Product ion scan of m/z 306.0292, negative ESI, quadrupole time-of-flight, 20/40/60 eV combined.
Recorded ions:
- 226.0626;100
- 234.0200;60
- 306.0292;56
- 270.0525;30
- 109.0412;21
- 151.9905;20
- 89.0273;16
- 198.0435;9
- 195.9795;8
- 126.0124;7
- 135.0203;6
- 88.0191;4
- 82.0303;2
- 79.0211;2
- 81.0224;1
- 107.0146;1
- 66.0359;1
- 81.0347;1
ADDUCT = [M-H]-
FORMULA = C13H10ClN3O4
SMILES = Cn1nc(C(=O)Nc2cc(C(=O)O)ccc2Cl)ccc1=O
